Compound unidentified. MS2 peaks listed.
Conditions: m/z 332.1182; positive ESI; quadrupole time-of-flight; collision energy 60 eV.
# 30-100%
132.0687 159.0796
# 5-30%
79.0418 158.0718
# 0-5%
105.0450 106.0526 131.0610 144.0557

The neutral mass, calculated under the [M+H]+ assumption, is 332.1182 - 1.0073 = 331.1109 Da.
Accurate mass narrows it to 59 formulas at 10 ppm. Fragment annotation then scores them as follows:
C23H13N3 -0.1 ppm, 100%
C15H14F5N3 +0.4 ppm, 100%
C13H11F2N9 +1.1 ppm, 100%
C15H17N5O2S +1.9 ppm, 100%
C22H18ClN -5.6 ppm, 100%
Fragment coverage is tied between C15H17N5O2S and C23H13N3; the assignment is C15H17N5O2S (+1.9 ppm, RDBE 10).
Proposed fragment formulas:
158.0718 C9H8N3+, loss of C6H10N2O2S
132.0687 C8H8N2+, loss of C7H10N3O2S
131.0610 C8H7N2+, loss of C7H11N3O2S
The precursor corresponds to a C15H17N5O2S species with structure Cn1cc(S(=O)(=O)Nc2ccc3[nH]c(C4CCC4)nc3c2)cn1.
